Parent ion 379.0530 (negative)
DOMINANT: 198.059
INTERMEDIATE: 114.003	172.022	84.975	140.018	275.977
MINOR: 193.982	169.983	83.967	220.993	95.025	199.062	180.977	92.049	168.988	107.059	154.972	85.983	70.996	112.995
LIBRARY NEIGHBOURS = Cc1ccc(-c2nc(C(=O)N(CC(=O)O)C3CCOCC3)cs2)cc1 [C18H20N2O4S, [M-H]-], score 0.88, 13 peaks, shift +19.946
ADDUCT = [M-H]-
NEUTRAL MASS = 380.0598
CANDIDATE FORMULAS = C17H17ClN2O4S (+1.4 ppm), C13H7F3N8O3 (+2.5 ppm), C19H15ClF2O4 (-6.4 ppm), C17H16O8S (+9.7 ppm); 191 CHNOPSFCl formulas within 10 ppm
FORMULA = C17H17ClN2O4S
SMILES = O=C(O)CN(C(=O)c1csc(-c2ccc(Cl)cc2)n1)C1CCOCC1
INSTRUMENT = Bruker timsTOF Pro 2
COLLISION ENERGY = 60 eV
CCS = 196.4
